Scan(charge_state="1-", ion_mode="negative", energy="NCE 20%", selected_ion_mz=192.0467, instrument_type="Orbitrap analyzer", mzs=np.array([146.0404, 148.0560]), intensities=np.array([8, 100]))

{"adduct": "[M-H]-", "candidate_formulas": "C10H8FNO2 (+0.4 ppm), C5H9ClFN5 (+4.8 ppm)", "formula": "C10H8FNO2", "fragments": "146.0404 C9H5FN-", "rdbe": "7", "smiles": "O=C(O)Cc1c[nH]c2cc(F)ccc12", "name": "6-Fluoroindole-3-acetic acid"}
